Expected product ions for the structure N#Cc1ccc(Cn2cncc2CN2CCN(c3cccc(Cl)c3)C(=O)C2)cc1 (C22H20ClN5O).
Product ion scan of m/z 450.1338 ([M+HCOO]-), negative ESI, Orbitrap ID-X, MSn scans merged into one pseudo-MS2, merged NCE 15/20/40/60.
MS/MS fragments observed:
strong (>30%): 404.1267 [C22H19ClN5O-]
medium (5-30%): 44.9977 102.0345 [C7H4N-] 116.0501 [C8H6N-] 181.0639 196.0873 [C12H10N3-]
weak (<5%): 126.0111 [C6H5ClN-]
